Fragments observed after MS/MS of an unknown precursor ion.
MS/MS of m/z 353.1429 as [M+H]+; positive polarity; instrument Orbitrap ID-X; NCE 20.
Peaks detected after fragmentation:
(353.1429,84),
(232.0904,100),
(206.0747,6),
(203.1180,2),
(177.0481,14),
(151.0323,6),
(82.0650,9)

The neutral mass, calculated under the [M+H]+ assumption, is 353.1429 - 1.0073 = 352.1356 Da.
Entry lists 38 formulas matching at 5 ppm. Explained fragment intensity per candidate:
C19H20N4OS -0.5 ppm, 100%
C18H22ClFN2O2 +0.7 ppm, 100%
C9H18F2N10OS +0.7 ppm, 100%
C17H22FN2O3P +1.2 ppm, 100%
C16H21FN4O2S -3.7 ppm, 100%
Parsimony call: C19H20N4OS (-0.5 ppm, RDBE 12) beats C18H22ClFN2O2, which covers the fragments equally but needs more heteroatom kinds.
Fragments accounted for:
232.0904 C12H14N3S+, loss of C7H7NO
206.0747 C10H12N3S+, loss of C9H9NO
177.0481 C9H9N2S+, loss of C10H12N2O
151.0323 C7H7N2S+, loss of C12H14N2O
82.0650 C5H8N+, loss of C14H13N3OS
Our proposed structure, O=C(CN1CCN(c2nc3ccccc3s2)CC1)Nc1ccccc1, matches the formula C19H20N4OS.
